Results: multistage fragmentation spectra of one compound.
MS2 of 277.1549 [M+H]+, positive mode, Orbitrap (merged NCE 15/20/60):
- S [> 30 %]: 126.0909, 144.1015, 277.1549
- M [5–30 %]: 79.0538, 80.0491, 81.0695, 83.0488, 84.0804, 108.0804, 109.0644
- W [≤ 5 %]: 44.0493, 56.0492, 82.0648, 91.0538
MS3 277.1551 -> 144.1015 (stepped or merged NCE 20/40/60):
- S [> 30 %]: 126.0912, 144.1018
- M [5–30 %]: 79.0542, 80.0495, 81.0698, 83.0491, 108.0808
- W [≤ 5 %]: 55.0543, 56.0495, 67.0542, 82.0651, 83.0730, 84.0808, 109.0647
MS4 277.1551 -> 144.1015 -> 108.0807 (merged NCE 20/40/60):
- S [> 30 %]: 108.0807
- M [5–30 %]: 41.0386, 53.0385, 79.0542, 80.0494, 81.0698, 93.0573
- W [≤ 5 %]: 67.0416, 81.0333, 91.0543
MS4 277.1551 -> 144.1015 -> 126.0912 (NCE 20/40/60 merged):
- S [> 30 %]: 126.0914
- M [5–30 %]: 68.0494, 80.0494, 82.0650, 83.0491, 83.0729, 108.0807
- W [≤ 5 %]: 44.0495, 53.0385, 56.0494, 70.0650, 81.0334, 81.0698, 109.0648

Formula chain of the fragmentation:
C15H21N2O3+ -(C8H7NO)-> C7H14NO2+ -(H4O2)-> C7H10N+
C15H21N2O3+ -(C8H7NO)-> C7H14NO2+ -(H2O)-> C7H12NO+
Q: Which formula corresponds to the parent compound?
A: C15H20N2O3
Q: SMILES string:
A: Cc1cccc(NC(=O)N2CCCC(CC(=O)O)C2)c1
